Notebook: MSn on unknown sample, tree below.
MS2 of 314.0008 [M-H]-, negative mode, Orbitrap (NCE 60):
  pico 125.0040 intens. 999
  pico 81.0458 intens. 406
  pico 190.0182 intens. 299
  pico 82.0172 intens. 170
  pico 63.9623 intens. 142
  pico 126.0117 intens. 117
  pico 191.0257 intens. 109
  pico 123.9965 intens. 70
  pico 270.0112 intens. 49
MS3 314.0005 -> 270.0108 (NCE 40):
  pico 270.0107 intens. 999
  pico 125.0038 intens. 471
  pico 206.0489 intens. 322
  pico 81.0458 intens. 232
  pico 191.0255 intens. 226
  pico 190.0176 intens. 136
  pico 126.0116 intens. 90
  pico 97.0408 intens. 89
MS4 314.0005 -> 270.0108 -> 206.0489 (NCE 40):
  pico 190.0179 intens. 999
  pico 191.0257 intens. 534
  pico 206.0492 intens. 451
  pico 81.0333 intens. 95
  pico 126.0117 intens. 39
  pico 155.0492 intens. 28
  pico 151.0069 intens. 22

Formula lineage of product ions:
C11H9ClN3O4S- -(CO2)-> C10H9ClN3O2S-
Formula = C11H10ClN3O4S
Smiles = Cn1nccc1S(=O)(=O)Nc1ccc(Cl)cc1C(=O)O
